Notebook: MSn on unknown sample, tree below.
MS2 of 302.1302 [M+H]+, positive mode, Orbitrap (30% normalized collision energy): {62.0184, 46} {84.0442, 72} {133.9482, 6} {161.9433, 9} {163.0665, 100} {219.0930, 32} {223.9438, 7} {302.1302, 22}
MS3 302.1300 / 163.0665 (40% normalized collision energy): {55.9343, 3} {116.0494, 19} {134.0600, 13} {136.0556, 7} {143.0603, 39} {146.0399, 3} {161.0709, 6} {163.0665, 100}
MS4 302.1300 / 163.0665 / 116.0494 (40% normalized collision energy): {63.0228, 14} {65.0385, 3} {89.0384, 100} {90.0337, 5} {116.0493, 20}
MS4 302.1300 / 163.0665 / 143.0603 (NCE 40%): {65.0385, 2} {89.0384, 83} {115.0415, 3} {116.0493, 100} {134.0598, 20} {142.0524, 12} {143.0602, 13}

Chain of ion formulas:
C16H17FN3O2+, minus C7H9NO2 gives C9H8FN2+, minus CH2FN gives C8H6N+
C16H17FN3O2+, minus C7H9NO2 gives C9H8FN2+, minus FH gives C9H7N2+
FORMULA: C16H16FN3O2
SMILES: c12cccc(F)c1ncc(NC(=O)C(C)C1CCC(=O)N1)c2
